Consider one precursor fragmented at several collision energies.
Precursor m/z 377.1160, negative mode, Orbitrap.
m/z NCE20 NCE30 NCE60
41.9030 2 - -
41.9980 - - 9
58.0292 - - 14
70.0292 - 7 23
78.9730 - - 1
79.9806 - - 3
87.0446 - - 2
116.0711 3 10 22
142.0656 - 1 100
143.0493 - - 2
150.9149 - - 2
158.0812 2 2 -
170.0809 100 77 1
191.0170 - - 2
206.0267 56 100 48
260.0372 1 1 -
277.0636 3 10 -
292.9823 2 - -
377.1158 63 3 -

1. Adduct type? [M-H]-
2. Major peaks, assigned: 277.0636 C13H13N2O3S-, 206.0267 C10H8NO2S-, 170.0809 C8H12NO3-, 116.0711 C5H10NO2-, 70.0292 C3H4NO-, 58.0292 C2H4NO-
3. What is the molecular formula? C18H22N2O5S
4. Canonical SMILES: N(CC(C)(C)C(=O)O)C(=O)CCNS(=O)(=O)c1ccc2ccccc2c1
